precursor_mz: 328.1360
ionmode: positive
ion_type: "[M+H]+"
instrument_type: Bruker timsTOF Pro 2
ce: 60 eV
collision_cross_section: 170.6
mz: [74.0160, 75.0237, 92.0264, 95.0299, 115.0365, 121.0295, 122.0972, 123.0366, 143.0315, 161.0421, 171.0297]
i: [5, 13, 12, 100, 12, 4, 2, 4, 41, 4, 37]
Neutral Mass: 327.1282
Formula: C16H19F2NO4
Fragments: 171.0297 C10H5NO2+, 143.0315 C7H5F2O+, 115.0365 C6H5F2+
Groups: carboxylic acid; amide; benzene ring; piperidine
Smiles: O=C(O)CCC1CCCCN1C(=O)c1cccc(OC(F)F)c1
